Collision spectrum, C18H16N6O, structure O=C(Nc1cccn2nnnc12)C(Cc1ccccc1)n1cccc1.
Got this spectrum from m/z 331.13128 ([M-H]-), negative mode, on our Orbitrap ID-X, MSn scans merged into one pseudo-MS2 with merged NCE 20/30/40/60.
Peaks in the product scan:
	41.99822 <0.29> "CNO-"
	50.00331 <0.04>
	66.03432 <0.19> "C4H4N-"
	91.02985 <0.18> "C5H3N2-"
	105.03273 <0.19>
	106.01685 <0.10>
	106.04050 <0.16>
	132.01983 <0.09>
	133.02745 <1.00>
	134.03540 <0.04>
	140.05015 <0.02>
	193.07611 <0.25> "C13H9N2-"
	208.08703 <0.02>
	236.08159 <0.34>
	303.12309 <0.07>
	331.12921 <0.06> "C18H15N6O-"
